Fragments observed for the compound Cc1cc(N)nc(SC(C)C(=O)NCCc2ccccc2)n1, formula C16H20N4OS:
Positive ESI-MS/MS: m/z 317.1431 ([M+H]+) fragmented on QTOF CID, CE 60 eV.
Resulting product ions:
67.0304 124
77.0392 61 C6H5+
79.0551 82 C6H7+
82.0663 125 C5H8N+
83.0611 247
86.0072 241 C3H4NS+
91.0551 33 C7H7+
92.0503 109
103.0553 34 C8H7+
105.0705 240 C8H9+
108.0564 422 C5H6N3+
109.0770 999
110.0073 28 C5H4NS+
125.0177 149 C5H5N2S+
127.0323 32 C5H7N2S+
134.0730 22
141.0494 23
142.0440 81 C5H8N3S+
151.0336 58 C7H7N2S+
168.0598 627 C7H10N3S+
